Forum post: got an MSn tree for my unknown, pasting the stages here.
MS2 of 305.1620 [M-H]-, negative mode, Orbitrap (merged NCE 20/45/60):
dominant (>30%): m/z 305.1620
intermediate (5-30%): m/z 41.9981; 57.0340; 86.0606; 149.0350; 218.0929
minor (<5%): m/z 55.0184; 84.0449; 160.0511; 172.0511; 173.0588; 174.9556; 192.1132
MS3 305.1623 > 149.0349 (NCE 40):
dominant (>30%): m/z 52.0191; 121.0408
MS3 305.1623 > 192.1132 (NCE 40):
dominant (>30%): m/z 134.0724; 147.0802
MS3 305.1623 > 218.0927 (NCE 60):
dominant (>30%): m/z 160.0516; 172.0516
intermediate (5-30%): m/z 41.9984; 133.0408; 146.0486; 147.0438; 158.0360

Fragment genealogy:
C15H21N4O3- -(C5H7NO2)-> C10H14N3O-
C15H21N4O3- -(C4H9NO)-> C11H12N3O2-
Q: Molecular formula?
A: C15H22N4O3
Q: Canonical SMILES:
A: N1(c2ccc(NC(=O)N3CC(CO)C3)c(C)n2)CCOCC1
